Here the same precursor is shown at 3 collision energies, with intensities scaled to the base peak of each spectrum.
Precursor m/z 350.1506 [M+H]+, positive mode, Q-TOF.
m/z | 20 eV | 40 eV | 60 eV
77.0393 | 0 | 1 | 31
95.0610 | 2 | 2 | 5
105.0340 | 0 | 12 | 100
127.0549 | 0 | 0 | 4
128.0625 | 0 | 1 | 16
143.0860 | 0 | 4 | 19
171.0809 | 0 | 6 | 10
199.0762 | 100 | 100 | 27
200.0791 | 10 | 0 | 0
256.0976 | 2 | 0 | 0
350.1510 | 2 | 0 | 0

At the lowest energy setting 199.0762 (C13H11O2+) is the base peak; at the highest, 105.0340 (C7H5O+) is.
{"formula": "C20H19N3O3", "smiles": "Cc1oc(-c2ccccc2)c(C(=O)NCC(=O)Nc2cccnc2)c1C"}
